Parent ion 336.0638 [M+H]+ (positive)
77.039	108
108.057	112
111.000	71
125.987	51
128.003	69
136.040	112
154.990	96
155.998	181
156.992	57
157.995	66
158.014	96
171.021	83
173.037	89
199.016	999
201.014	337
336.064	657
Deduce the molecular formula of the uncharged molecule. C16H14ClNO5. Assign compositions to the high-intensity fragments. 199.016 C9H8ClO3+, 158.014 C7H7ClO2+, 155.998 C7H5ClO2+, 136.040 C7H6NO2+, 77.039 C6H5+. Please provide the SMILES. COc1cc(C(=O)Nc2ccc3c(c2)OCO3)cc(Cl)c1OC. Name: N-(1,3-dioxaindan-5-yl)-3-chloro-4,5-dimethoxybenzamide. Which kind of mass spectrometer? Bruker timsTOF Pro 2. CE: 20/40/60 eV combined. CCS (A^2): 178.3.
